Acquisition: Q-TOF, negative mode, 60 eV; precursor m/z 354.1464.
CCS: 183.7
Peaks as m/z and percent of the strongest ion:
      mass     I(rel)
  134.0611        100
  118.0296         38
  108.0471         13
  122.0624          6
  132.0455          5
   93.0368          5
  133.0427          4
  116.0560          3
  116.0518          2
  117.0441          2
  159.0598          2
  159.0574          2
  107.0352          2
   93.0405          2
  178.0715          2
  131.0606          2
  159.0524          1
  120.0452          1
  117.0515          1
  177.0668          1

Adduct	[M-H]-
Neutral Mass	355.1532
Formula	C19H21N3O4
Fragments	134.0611 C8H8NO-; 133.0427 C7H5N2O-; 132.0455 C8H6NO-; 122.0624 C7H8NO-; 118.0296 C7H4NO-; 108.0471 C6H6NO-; 93.0368 C6H5O-
Smiles	c1c(C)[nH]c(=O)c(CNC(=O)C2CN(C(C)=O)c3ccccc3O2)c1C
